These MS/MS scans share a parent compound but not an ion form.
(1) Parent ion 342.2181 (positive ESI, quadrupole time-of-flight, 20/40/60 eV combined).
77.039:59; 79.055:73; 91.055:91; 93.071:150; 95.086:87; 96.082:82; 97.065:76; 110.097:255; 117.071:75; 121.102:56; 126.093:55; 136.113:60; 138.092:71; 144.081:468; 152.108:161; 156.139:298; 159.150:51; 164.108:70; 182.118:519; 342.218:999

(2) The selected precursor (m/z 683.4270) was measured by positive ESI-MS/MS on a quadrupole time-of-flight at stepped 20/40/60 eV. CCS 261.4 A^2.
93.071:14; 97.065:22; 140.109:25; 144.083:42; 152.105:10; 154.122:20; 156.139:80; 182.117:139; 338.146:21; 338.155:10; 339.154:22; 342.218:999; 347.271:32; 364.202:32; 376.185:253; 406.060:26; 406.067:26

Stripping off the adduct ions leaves 341.2108 from 342.2181 as [M+H]+; 341.2099 from 683.4270 as [2M+H]+.
Which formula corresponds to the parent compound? C20H27N3O2. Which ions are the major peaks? from the [M+H]+ precursor, 182.118 C10H16NO2+; 156.139 C9H18NO+; 152.108 C9H14NO+; 144.081 C10H10N+; 110.097 C7H12N+. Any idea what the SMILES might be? O=C(NCCc1ccc2[nH]ccc2c1)N1CCCC2(CCOCC2)C1.
